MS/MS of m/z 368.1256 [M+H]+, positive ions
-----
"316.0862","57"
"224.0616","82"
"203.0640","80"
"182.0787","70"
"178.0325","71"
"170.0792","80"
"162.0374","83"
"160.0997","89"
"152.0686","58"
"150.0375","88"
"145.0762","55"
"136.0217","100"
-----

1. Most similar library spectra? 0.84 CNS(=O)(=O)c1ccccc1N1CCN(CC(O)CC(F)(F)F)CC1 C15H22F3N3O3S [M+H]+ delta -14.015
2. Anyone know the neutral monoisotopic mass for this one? 367.1177
3. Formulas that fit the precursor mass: C16H24ClF2NO2S (-0.3 ppm), C20H13N7O (+0.5 ppm), C14H20F3N3O3S (+1.6 ppm), C11H19ClFN7O4 (+3.3 ppm), C11H21N5O7S (+5.9 ppm); 101 CHNOPSFCl formulas within 10 ppm
4. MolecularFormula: C14H20F3N3O3S
5. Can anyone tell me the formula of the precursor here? C14H21F3N3O3S+
6. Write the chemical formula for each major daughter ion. 178.0325 C9H8NOS+; 170.0792 C6H11F3NO+; 160.0997 C10H12N2+; 150.0375 C8H8NS+; 136.0217 C7H6NS+
7. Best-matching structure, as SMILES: NS(=O)(=O)c1ccccc1N1CCN(CC(O)CC(F)(F)F)CC1
8. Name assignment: 2-[4-(4,4,4-trifluoro-2-hydroxybutyl)piperazin-1-yl]benzene-1-sulfonamide
9. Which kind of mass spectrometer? Bruker timsTOF Pro 2
10. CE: 40 eV
11. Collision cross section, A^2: 174.5
